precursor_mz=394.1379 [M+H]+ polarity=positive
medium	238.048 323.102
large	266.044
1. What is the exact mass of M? 393.1300
2. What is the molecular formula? C19H18F3N3O3
3. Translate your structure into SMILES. CC1C(=O)NCCCN1C(=O)c1ccc(Oc2ccc(C(F)(F)F)cn2)cc1
4. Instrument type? Bruker timsTOF Pro 2
5. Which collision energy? 40 eV
6. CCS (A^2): 183.6
